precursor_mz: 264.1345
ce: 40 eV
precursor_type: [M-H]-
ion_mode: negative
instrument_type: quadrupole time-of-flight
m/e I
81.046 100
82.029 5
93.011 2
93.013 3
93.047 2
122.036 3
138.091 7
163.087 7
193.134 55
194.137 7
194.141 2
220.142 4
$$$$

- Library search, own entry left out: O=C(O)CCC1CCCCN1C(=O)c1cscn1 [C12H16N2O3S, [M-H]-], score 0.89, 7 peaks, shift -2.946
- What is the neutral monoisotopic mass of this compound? 265.1426
- Molecular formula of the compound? C13H19N3O3
- For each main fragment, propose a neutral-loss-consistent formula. 220.142 C12H18N3O-, 163.087 C9H11N2O-, 138.091 C8H12NO-, 82.029 C4H4NO-, 81.046 C4H5N2-
- What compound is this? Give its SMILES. Cn1cc(C(=O)N2CCCCC2CCC(=O)O)cn1
- Which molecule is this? 3-[1-(1-methyl-1H-pyrazole-4-carbonyl)piperidin-2-yl]propanoic acid
